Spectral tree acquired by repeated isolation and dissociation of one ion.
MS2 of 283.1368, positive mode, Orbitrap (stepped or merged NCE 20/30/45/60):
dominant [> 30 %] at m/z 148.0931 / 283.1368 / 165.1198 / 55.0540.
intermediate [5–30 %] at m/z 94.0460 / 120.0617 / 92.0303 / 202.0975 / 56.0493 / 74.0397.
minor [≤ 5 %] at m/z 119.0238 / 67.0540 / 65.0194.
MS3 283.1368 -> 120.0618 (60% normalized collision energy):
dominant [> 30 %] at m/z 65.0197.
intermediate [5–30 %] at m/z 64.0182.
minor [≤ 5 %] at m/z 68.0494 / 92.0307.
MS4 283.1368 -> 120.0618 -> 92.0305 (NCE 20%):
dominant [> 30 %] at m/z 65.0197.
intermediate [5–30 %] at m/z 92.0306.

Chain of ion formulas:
C13H17F2N4O+ -(C8H9N3O)-> C5H8F2N+ -(C2H4)-> C3H4F2N+
{"adduct": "[M+H]+", "formula": "C13H16F2N4O", "smiles": "N#Cc1ccc(C(=O)NC2CCN(CC(F)F)CC2)[nH]1"}
